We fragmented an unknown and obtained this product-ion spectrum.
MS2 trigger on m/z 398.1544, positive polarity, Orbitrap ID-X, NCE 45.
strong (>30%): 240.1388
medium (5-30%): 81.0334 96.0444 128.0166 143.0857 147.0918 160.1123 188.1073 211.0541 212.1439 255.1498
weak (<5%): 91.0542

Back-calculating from [M+H]+, 398.1544 - 1.0073 yields a neutral mass of 397.1471 Da.
64 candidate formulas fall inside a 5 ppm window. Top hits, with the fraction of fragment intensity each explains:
C18H24FN3O4S -0.1 ppm, 100%
C16H18F3N7O2 -0.7 ppm, 94%
C19H17F2N7O +2.2 ppm, 94%
C12H25FN7O3PS +2.5 ppm, 100%
C21H23N3O3S +2.8 ppm, 100%
Fragment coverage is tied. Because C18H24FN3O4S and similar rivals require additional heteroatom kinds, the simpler C21H23N3O3S is chosen (+2.8 ppm; RDBE 12).
Candidate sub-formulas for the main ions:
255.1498 C16H19N2O+, loss of C5H5NO2S
240.1388 C16H18NO+, loss of C5H6N2O2S
212.1439 C15H18N+, loss of C6H6N2O3S
188.1073 C12H14NO+, loss of C9H10N2O2S
160.1123 C11H14N+, loss of C10H10N2O3S
147.0918 C9H11N2+, loss of C12H13NO3S
Structural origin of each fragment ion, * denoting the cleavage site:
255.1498 *N1CCCC1c1nc(-c2ccccc2)c(C(C)C)o1
240.1388 *CCCC(*)c1nc(-c2ccccc2)c(C(C)C)o1
188.1073 *c1nc(-c2ccccc2)c(C(C)C)o1
All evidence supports C21H23N3O3S with the connectivity CC(C)c1oc(C2CCCN2S(=O)(=O)c2ccccn2)nc1-c1ccccc1.
